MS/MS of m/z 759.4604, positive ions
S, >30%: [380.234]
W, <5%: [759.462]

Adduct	[2M+H]+
Neutral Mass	379.2260
Formula	C23H29N3O2
Precursor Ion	C46H59N6O4+
Fragments	380.234 C23H30N3O2+
Instrument	Bruker timsTOF Pro 2
Collision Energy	20 eV
Ccs	278.0
